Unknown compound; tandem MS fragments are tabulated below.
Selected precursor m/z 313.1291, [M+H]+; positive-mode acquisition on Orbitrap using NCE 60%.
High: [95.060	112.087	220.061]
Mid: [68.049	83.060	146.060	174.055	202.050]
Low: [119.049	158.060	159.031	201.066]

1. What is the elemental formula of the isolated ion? C16H17N4O3+
2. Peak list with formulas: 202.050 C11H8NO3+, 112.087 C5H10N3+, 95.060 C5H7N2+
3. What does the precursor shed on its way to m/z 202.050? C5H9N3
4. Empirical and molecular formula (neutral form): C16H16N4O3
5. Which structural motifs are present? amide, methoxy, benzene ring, pyridine, imidazole
6. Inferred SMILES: COc1ccc2c(=O)c(C(=O)NCCc3cnc[nH]3)c[nH]c2c1
